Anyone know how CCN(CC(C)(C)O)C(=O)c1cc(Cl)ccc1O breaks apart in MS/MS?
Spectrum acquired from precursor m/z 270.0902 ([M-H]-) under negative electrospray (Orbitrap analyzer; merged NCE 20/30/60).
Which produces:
91.0190	2
126.9955	56
170.9849	43
183.0088	3
198.0321	7
212.0478	25
252.0791	3
270.0895	100
